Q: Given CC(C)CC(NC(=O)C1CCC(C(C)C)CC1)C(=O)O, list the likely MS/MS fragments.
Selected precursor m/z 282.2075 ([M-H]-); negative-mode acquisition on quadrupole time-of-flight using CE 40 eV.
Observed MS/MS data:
282.2088,4 [C16H28NO3-]
238.2186,26 [C15H28NO-]
236.2026,39 [C15H26NO-]
168.1388,15 [C10H18NO-]
130.0879,100 [C6H12NO2-]
Collision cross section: 182.8
